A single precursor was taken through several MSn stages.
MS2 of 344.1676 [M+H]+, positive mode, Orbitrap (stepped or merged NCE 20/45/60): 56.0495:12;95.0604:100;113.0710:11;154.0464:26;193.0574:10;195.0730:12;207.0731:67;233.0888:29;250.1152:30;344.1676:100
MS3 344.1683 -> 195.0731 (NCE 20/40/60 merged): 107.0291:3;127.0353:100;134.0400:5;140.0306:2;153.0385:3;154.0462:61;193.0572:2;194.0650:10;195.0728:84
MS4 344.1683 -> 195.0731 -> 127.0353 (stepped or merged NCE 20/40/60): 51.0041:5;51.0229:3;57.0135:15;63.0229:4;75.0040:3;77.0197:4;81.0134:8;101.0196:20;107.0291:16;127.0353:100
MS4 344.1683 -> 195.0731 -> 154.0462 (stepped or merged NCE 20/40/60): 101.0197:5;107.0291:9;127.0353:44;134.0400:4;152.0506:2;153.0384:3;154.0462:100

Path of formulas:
C18H20F2N5+ -(C8H11N3)-> C10H9F2N2+ -(C2H3N)-> C8H6F2N+
{"formula": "C18H19F2N5", "smiles": "Fc1cc(F)ccc1-c1cn2c(n1)CCC(NCc1[nH]ncc1C)C2"}
